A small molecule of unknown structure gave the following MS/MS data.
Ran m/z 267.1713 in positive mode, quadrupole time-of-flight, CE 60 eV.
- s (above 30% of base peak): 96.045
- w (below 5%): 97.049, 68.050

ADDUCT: [M+H]+
PRECURSOR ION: C14H23N2O3+
FORMULA: C14H22N2O3
RDBE: 5
SMILES: Cc1cnc(COCC(=O)N2C(C)CCC2(C)C)o1
